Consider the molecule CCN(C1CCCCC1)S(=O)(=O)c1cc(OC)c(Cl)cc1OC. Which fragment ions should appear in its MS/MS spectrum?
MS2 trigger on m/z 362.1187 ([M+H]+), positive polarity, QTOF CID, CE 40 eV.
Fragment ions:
141.0102 100
143.0261 95
108.0574 94
171.0216 55
187.0163 46
77.0384 34
159.0207 32
111.0001 27
124.0517 25
125.9871 21
113.0152 16
128.0014 15
169.0176 14
138.9945 13
155.9978 12
